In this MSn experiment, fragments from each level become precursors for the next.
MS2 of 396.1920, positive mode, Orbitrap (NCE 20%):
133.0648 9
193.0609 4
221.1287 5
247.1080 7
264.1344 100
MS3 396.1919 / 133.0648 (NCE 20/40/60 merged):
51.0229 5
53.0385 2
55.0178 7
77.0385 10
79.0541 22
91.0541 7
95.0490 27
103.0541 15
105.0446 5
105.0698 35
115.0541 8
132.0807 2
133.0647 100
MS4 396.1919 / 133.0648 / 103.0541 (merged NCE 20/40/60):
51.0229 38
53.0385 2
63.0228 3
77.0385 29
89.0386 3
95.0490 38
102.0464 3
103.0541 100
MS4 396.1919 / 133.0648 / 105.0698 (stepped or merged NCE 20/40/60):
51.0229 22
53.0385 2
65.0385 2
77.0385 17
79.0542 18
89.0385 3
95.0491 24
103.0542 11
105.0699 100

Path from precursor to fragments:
C22H26N3O4+, minus C13H17N3O3 gives C9H9O+, minus CH2O gives C8H7+
C22H26N3O4+, minus C13H17N3O3 gives C9H9O+, minus CO gives C8H9+
Question: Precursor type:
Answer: [M+H]+
Question: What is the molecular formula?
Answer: C22H25N3O4
Question: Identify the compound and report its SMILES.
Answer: OC1Cc2ccccc2C1NC(=O)Nc1cc(C(=O)N2CCCC2)ccc1OC
